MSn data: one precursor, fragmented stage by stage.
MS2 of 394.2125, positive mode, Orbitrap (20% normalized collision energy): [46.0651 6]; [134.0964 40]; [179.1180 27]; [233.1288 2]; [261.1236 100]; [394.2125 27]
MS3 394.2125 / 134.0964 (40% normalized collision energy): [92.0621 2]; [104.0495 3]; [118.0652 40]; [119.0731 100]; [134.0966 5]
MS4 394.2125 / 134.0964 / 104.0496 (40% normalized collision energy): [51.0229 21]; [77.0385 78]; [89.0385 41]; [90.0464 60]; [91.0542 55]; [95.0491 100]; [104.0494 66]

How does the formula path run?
C23H28N3O3+, minus C14H16N2O3 gives C9H12N+, minus C2H6 gives C7H6N+
Adduct: [M+H]+
Formula: C23H27N3O3
Smiles: CCc1ccccc1N1CC(C(=O)Nc2ccc(CC(=O)N(C)C)cc2)CC1=O
